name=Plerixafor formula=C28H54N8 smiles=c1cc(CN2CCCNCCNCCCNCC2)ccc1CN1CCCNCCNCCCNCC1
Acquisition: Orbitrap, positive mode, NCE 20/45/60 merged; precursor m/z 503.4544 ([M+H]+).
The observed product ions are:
msms = [(84.080, 100), (105.069, 84), (503.455, 76), (127.122, 57), (58.065, 50), (113.107, 46), (99.091, 29), (72.080, 28)]
